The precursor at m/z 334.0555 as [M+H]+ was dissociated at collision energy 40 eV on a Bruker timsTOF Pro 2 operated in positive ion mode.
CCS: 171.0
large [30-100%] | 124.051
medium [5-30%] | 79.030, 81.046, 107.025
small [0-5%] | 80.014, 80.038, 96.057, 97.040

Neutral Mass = 333.0477
Precursor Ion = C15H17BrN3O+
Fragments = 124.051 C5H6N3O+; 107.025 C5H3N2O+; 96.057 C4H6N3+; 81.046 C4H5N2+; 79.030 C4H3N2+
Formula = C15H16BrN3O
Rdbe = 9
Groups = amide, benzene ring, aryl bromide
Smiles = CC(C)(Cc1ccc(Br)cc1)NC(=O)c1ccnnc1
